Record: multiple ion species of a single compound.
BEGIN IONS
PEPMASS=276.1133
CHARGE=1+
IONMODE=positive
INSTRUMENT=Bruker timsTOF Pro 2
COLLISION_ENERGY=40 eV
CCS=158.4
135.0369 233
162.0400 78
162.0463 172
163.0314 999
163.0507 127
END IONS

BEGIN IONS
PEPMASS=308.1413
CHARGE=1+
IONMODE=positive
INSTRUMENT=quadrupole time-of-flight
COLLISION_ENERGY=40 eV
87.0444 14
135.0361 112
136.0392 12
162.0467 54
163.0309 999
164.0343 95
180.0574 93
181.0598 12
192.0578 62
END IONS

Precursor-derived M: 307.1322 from 276.1133 as [M+H-CH3OH]+, 307.1340 from 308.1413 as [M+H]+.
Formula	C15H18FN3O3
Fragments	from the [M+H]+ precursor, 192.0578 C9H7FN3O+; 180.0574 C8H7FN3O+; 163.0309 C8H4FN2O+; 162.0467 C8H5FN3+; 135.0361 C7H4FN2+
Smiles	COC(=O)CCN(C(=O)c1nc2ccccn2c1F)C(C)C
